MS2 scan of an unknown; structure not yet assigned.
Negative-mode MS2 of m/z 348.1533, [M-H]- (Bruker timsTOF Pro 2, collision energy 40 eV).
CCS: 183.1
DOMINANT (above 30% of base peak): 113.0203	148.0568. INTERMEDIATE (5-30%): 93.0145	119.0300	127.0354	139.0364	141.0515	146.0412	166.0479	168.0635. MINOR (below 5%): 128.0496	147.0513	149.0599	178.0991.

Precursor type [M-H]-; M(neutral) = 348.1533 + 1.0073 = 349.1606 Da.
Note: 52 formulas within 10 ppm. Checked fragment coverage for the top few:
C13H27N5O2S2 -0.1 ppm, 99%
C11H21F2N9S -0.8 ppm, 100%
C18H21F2N3O2 +1.1 ppm, 100%
C11H18F3N9O +5.5 ppm, 100%
C18H21F2N3O2 or C11H21F2N9S? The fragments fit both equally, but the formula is C18H21F2N3O2 (+1.1 ppm, RDBE 9).
Reading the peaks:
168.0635 C9H8F2N-, loss of C9H12N2O2
166.0479 C9H6F2N-, loss of C9H14N2O2
148.0568 C9H7FN-, loss of C9H13FN2O2
141.0515 C8H7F2-, loss of C10H13N3O2
139.0364 C8H5F2-, loss of C10H15N3O2
119.0300 C8H4F-, loss of C10H16FN3O2
113.0203 C6H3F2-, loss of C12H17N3O2
Output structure N(C(=O)N1CCc2c(F)ccc(F)c2C1)C(C)Cc1c(C)noc1C, formula C18H21F2N3O2.
